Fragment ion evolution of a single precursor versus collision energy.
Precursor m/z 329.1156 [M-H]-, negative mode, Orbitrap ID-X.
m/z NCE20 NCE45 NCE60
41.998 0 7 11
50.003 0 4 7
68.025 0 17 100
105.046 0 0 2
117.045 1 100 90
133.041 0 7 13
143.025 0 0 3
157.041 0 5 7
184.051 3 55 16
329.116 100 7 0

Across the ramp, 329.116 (C18H13N6O-) is the base peak at the low end and 68.025 (C2H2N3-) at the high end.
1. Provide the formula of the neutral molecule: C18H14N6O
2. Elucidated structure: O=C(Nc1ccc(-n2ccnc2)cc1)c1ccc(-n2cnnc2)cc1
